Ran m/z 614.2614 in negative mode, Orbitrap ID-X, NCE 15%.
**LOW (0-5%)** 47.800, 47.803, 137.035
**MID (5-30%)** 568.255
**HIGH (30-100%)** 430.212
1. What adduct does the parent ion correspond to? [M+HCOO]-
2. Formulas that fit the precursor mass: C32H35N5O5 (-1.1 ppm), C22H39ClF3N9OS (-1.2 ppm), C21H37F6N5O6 (-2.8 ppm), C29H42Cl2F5N (+3.1 ppm); 185 CHNOPSFCl formulas within 5 ppm
3. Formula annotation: C32H35N5O5
4. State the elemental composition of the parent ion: C33H36N5O7-
5. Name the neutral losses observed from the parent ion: CH2O2 (formic acid from the adduct) to 568.255
6. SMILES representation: COc1ccc(C2(CNC(=O)C(Cc3c[nH]c4ccccc34)NC(=O)Nc3ccc([N+](=O)[O-])cc3)CCCCC2)cc1
7. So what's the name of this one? ML-18
